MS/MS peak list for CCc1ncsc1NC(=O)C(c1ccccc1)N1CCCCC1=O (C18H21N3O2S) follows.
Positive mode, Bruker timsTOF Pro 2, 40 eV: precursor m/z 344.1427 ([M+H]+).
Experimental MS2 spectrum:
#m/z | Intensity
82.066 | 12
91.055 | 20
102.038 | 3
105.034 | 4
117.071 | 5
129.049 | 29
143.086 | 5
145.066 | 4
145.102 | 4
148.022 | 2
160.113 | 14
170.097 | 3
188.108 | 100
216.103 | 20
217.080 | 77
CCS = 182.2
